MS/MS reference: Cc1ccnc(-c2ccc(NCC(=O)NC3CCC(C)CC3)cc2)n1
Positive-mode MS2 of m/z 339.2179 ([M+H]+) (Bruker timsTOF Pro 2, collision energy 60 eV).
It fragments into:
104.0500 (6, C7H6N+), 106.0659 (4, C7H8N+), 128.0507 (5), 129.0456 (7, C8H5N2+), 130.0658 (8), 131.0613 (11, C8H7N2+), 132.0682 (6, C8H8N2+), 155.0615 (5, C10H7N2+), 156.0683 (5, C10H8N2+), 157.0751 (5, C10H9N2+), 158.0840 (6, C10H10N2+), 169.0767 (26, C11H9N2+), 170.0816 (19), 171.0924 (24, C11H11N2+), 181.0766 (5, C12H9N2+), 182.0832 (13, C12H10N2+), 183.0802 (12), 185.0954 (7), 197.0952 (12), 198.1033 (100, C12H12N3+)
Ion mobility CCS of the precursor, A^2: 199.5
